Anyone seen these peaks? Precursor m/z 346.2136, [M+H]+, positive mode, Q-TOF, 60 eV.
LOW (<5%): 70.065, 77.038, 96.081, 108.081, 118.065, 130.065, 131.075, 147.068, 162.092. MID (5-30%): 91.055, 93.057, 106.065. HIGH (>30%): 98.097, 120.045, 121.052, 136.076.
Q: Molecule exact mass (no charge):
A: 345.2052
Q: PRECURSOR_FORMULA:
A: C19H28N3O3+
Q: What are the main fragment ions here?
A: 121.052 C7H7NO+, 120.045 C7H6NO+, 98.097 C6H12N+
Q: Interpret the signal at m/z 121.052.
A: C7H7NO+
Q: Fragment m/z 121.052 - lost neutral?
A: C12H21N2O2
Q: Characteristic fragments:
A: 77.038 = phenyl, 70.065 = pyrrolinium (proline/pyrrolidine immonium)
Q: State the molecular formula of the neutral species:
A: C19H27N3O3
Q: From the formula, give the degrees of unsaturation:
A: 8
Q: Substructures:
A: amide, lactam, methoxy, tertiary amine, benzene ring, piperidine
Q: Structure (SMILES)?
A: COc1ccccc1N1CC(C(=O)N(C)C2CCN(C)CC2)CC1=O
